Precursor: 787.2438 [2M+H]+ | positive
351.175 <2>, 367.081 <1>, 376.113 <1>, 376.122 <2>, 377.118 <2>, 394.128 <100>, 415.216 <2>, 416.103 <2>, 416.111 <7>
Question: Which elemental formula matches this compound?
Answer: C20H18F3NO4
Question: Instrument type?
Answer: Bruker timsTOF Pro 2
Question: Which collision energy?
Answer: 20 eV
Question: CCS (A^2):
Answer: 255.9
